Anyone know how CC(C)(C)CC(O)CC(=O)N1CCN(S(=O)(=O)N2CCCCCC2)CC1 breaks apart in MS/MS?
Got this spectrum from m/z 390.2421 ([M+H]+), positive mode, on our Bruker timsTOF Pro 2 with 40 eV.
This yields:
strong (>30%): 100.1127 [C6H14N+] 149.0385 248.1435
medium (5-30%): 83.0614 [C4H7N2+] 83.0863 [C6H11+] 85.0772 [C4H9N2+] 97.1018 [C7H13+] 98.0984 [C6H12N+] 126.0922 [C7H12NO+] 162.0589 [C6H12NO2S+] 372.2325 [C18H34N3O3S+]
weak (<5%): 125.0966 [C8H13O+]
CCS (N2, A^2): 193.2
